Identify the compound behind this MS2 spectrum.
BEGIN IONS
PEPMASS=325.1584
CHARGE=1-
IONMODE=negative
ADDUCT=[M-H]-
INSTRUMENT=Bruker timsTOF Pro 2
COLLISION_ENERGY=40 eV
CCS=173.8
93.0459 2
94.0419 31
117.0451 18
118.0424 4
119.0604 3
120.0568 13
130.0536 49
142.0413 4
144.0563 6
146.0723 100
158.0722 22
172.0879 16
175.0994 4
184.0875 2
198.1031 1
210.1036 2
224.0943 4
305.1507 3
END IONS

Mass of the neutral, [M-H]- basis: 325.1584 + 1.0073 = 326.1657 Da
Accurate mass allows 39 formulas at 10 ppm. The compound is C17H19FN6 (+0.5 ppm, 11 rings plus double bonds).
Candidate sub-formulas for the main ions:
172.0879 C10H10N3-, loss of C7H8FN3
158.0722 C9H8N3-, loss of C8H10FN3
146.0723 C8H8N3-, loss of C9H10FN3
144.0563 C8H6N3-, loss of C9H12FN3
120.0568 C6H6N3-, loss of C11H12FN3
117.0451 C7H5N2-, loss of C10H13FN4
94.0419 C4H4N3-, loss of C13H14FN3
Compound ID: {[(2S,4S)-4-fluoro-1-(pyridazin-3-yl)pyrrolidin-2-yl]methyl}[(1H-indazol-7-yl)methyl]amine; molecular formula C17H19FN6; SMILES c12[nH]ncc1cccc2CNCC1CC(F)CN1c1cccnn1
